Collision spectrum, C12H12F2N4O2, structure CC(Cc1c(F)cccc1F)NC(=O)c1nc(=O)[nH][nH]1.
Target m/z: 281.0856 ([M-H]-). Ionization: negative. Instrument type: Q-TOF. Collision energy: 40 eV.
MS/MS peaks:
**5-30%** 67.0289, 84.0205, 107.0300, 134.0404, 134.0427, 150.0699
**>30%** 127.0360
CCS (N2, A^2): 165.8
